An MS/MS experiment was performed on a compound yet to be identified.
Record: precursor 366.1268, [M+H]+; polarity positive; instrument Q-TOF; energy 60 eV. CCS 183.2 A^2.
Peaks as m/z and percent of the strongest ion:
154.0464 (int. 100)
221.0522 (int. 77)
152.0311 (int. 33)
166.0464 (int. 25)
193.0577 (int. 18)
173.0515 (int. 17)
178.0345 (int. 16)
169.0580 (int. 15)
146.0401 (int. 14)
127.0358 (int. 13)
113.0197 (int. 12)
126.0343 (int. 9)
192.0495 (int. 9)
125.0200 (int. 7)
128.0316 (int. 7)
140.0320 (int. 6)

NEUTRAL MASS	365.1187
PRECURSOR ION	C17H18F2N3O4+
FRAGMENTS	221.0522 C11H7F2N2O+; 193.0577 C10H7F2N2+; 192.0495 C10H6F2N2+; 178.0345 C9H4F2N2+; 173.0515 C10H6FN2+; 113.0197 C6H3F2+
FORMULA	C17H17F2N3O4
RDBE	10
SMILES	COC(=O)C1CC(O)CN1C(=O)c1cnn(-c2ccc(F)cc2F)c1C
